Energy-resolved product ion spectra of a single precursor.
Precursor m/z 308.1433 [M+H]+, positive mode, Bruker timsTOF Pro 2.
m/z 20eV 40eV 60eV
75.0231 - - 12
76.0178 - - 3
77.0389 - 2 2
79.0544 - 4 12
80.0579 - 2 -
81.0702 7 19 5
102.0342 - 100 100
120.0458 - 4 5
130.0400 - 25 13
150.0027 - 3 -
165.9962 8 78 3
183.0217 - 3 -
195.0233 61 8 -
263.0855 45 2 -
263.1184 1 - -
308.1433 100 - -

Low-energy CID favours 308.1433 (C15H22N3O2S+), whereas high-energy CID favours 102.0342 (C7H4N+).
1. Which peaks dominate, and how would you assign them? 263.0855 C13H15N2O2S+, 195.0233 C8H7N2O2S+, 165.9962 C7H4NO2S+, 102.0342 C7H4N+, 81.0702 C6H9+, 79.0544 C6H7+, 75.0231 C6H3+
2. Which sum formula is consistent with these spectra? C15H21N3O2S
3. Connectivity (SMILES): CN(C)C1(CNS(=O)(=O)c2ccc(C#N)cc2)CCCC1
4. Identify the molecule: 4-cyano-N-{[1-(dimethylamino)cyclopentyl]methyl}benzene-1-sulfonamide
